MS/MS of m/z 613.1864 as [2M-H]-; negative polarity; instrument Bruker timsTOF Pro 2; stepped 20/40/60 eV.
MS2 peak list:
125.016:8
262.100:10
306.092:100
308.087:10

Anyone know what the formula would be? C16H18ClNO3
Proposed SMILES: Cc1cc(Cl)ccc1C(=O)N1CCC2(CC1)CC2C(=O)O
